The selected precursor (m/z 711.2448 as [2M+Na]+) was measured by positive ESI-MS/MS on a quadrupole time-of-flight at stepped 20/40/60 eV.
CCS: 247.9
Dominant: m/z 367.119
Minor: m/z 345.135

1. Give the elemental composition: C17H17FN4O3
